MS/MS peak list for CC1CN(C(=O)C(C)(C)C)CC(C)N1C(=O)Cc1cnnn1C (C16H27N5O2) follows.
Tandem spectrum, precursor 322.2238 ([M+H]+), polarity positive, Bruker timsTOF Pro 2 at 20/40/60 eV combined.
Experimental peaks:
{294.2184, 1.000};{322.2244, 0.699} = C16H28N5O2+;{182.1545, 0.662} = C11H20NO+;{98.0971, 0.145} = C6H12N+;{124.0500, 0.099} = C5H6N3O+;{238.1668, 0.097} = C11H20N5O+;{180.1027, 0.078} = C10H14NO2+;{210.1608, 0.064};{153.1031, 0.059} = C8H13N2O+;{97.0640, 0.036} = C6H9O+;{113.0720, 0.030};{96.0450, 0.026} = C5H6NO+.
CCS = 175.0
